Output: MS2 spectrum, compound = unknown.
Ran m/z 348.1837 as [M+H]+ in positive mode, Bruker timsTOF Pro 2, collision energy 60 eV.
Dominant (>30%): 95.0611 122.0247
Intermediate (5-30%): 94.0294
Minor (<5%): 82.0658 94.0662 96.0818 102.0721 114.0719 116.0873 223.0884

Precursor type [M+H]+; M(neutral) = 348.1837 - 1.0073 = 347.1764 Da.
40 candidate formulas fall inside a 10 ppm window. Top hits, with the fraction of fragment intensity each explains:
C14H23F2N5O3 -1.4 ppm, 100%
C17H22FN5O2 +1.9 ppm, 100%
C15H27FN3O3P -2.8 ppm, 100%
C12H23ClFN9 +4.4 ppm, 100%
C14H26FN5O2S -7.8 ppm, 98%
Fragments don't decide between C17H22FN5O2 and C14H23F2N5O3 here. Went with C17H22FN5O2 (+1.9 ppm, RDBE 9).
Annotated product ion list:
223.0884 C11H12FN2O2+, loss of C6H11N3
122.0247 C6H4NO2+, loss of C11H19FN4
114.0719 C6H9FN+, loss of C11H14N4O2
102.0721 C5H9FN+, loss of C12H14N4O2
Assigned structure C(c1nccn1C)N1CC(F)CC1CN(C)C(=O)c1ccc(O)nc1; molecular formula C17H22FN5O2.
